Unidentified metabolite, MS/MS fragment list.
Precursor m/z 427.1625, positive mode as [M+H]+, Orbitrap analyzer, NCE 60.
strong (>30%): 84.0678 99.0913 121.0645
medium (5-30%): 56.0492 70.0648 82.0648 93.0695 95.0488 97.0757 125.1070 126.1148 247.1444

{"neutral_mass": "426.1571", "precursor_ion": "C21H24ClN6O2+", "fragments": "121.0645 C8H9O+; 99.0913 C5H11N2+; 84.0678 C4H8N2+; 70.0648 C4H8N+; 56.0492 C3H6N+", "formula": "C21H23ClN6O2", "rdbe": "13", "groups": "amide; tertiary amine; benzene ring; piperazine; aryl chloride", "smiles": "CC(Oc1ccccc1)C(=O)N1CCN(Cc2nnnn2-c2ccc(Cl)cc2)CC1"}
